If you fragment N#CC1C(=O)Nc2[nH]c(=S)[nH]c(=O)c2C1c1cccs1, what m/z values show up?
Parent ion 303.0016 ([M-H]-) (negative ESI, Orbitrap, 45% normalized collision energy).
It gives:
Peak m/z | rel. int. | annotation
57.9753 | 1.00 | 
65.9982 | 0.05 | C3NO-
167.9873 | 0.05 | C5H2N3O2S-
235.9958 | 0.13 | C9H6N3OS2-
